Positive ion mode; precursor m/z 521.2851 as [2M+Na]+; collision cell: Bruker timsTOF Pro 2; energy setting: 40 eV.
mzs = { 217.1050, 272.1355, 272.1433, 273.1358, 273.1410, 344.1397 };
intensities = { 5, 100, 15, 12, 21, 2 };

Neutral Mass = 249.1477
Formula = C13H19N3O2
Rdbe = 6
